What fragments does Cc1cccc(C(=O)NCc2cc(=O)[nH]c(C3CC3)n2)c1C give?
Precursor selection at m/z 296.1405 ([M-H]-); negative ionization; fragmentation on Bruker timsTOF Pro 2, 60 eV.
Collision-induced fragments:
mz|I|annotation
66.0355|37.0|
135.0559|100.0|C7H7N2O-
148.0641|46.1|C8H8N2O-
158.0600|13.1|
160.0526|13.5|C8H6N3O-
162.0659|14.4|C8H8N3O-
164.0833|24.5|C8H10N3O-
190.0634|13.9|C9H8N3O2-
